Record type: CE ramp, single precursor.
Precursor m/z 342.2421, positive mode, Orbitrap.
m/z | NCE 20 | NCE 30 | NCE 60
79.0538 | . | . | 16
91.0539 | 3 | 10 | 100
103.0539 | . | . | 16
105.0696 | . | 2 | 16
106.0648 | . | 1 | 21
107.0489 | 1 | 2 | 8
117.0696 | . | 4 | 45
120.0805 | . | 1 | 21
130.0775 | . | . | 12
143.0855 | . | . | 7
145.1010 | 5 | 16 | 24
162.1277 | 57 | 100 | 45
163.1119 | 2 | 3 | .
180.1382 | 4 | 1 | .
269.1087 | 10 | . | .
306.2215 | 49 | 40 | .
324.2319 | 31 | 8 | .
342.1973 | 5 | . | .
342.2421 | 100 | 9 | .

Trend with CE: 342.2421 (C22H32NO2+) dominant early, 91.0539 (C7H7+) dominant late.
{"adduct": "[M+H]+", "formula": "C22H31NO2", "smiles": "CCCC(NC(CCC)C(O)c1ccccc1)C(O)c1ccccc1"}
